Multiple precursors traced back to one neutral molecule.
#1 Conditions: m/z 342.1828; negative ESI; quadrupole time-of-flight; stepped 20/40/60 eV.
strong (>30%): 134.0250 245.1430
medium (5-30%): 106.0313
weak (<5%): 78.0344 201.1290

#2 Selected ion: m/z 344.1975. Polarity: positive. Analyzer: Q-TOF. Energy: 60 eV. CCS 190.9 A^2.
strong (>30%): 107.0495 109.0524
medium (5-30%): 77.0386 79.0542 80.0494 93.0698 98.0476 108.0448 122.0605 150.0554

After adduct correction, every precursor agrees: 343.1901 from 342.1828 as [M-H]-; 343.1902 from 344.1975 as [M+H]+.
FORMULA	C19H25N3O3
FRAGMENTS	from the [M-H]- precursor, 245.1430 C15H19NO2-, 134.0250 C7H4NO2-, 106.0313 C6H4NO-, 78.0344 C5H4N-
SMILES	Cc1nnc(COc2ccc(NC(=O)CCC3CCCCC3)cc2)o1
